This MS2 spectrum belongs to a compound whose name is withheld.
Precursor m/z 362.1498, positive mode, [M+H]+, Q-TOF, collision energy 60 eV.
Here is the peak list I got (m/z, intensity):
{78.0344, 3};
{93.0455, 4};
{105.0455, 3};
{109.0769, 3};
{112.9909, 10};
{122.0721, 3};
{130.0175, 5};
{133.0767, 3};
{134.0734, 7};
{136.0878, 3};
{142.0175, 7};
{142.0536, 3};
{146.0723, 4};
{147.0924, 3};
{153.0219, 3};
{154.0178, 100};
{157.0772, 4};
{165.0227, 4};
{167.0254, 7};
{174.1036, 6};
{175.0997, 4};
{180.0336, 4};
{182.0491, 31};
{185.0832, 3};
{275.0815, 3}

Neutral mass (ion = [M+H]+): 362.1498 - 1.0073 = 361.1425 Da.
Accurate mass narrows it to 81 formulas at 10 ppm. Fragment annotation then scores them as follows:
C12H21FN7O3P -0.6 ppm, 97%
C13H21ClFN7O2 -1.1 ppm, 96%
C16H20ClN7O +2.0 ppm, 99%
C14H19N9OS -2.2 ppm, 94%
C15H20N7O2P +2.5 ppm, 99%
Both C16H20ClN7O and C15H20N7O2P account for the product ions equally. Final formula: C16H20ClN7O (+2.0 ppm, RDBE 10).
Top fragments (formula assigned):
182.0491 C8H9ClN3+, loss of C8H12N4O
180.0336 C8H7ClN3+, loss of C8H14N4O
165.0227 C8H6ClN2+, loss of C8H15N5O
154.0178 C6H5ClN3+, loss of C10H16N4O
142.0175 C5H5ClN3+, loss of C11H16N4O
130.0175 C4H5ClN3+, loss of C12H16N4O
112.9909 C4H2ClN2+, loss of C12H19N5O
105.0455 C6H5N2+, loss of C10H16ClN5O
Pretty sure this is Clc1cnc(NC2CCN(c3nc(C(=O)NC)nc(C)c3C)C2)nc1 - formula checks out as C16H20ClN7O.
